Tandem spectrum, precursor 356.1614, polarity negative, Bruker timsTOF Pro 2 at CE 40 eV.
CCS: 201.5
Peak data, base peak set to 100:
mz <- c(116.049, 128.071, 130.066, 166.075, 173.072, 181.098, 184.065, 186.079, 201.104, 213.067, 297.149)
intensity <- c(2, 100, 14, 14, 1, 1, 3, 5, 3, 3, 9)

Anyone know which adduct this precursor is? [M-H]-
How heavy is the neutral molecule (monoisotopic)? 357.1689
Calculated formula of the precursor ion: C19H22N3O4-
MS2 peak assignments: 201.104 C12H13N2O-; 184.065 C11H8N2O-; 166.075 C8H10N2O2-; 130.066 C9H8N-; 128.071 C6H10NO2-
Suggest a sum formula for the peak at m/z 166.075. C8H10N2O2-
Loss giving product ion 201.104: C7H9NO3
Suggest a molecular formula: C19H23N3O4
Compute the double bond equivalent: 10
Functional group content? carboxylic acid, amide, benzene ring, indole, piperidine
Structure, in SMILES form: CN(CC(=O)N1CCC(C(=O)O)CC1)C(=O)c1cc2ccccc2n1C
